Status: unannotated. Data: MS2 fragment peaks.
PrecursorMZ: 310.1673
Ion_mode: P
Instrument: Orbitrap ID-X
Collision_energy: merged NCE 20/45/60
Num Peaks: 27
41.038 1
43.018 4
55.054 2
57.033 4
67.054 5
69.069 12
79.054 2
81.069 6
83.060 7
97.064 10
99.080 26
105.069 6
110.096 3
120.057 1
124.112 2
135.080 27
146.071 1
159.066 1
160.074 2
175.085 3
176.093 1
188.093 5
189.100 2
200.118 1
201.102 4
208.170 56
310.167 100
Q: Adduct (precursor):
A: [M+H]+
Q: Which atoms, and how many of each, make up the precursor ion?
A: C16H25ClN3O+
Q: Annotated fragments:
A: 208.170 C13H22NO+; 135.080 C9H11O+; 99.080 C6H11O+
Q: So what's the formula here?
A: C16H24ClN3O
Q: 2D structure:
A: Clc1cnn(C2CC3CCC(C2)N3CC2CCOCC2)c1
